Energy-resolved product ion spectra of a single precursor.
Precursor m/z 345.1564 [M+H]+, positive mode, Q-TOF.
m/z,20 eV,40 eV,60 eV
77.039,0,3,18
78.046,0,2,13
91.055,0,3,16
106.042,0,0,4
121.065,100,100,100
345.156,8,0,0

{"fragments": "121.065 C8H9O+, 91.055 C7H7+, 78.046 C6H6+, 77.039 C6H5+", "formula": "C17H20N4O4", "smiles": "COc1ccc(Cn2ccc(NC(=O)N3CCC(C(=O)O)C3)n2)cc1"}
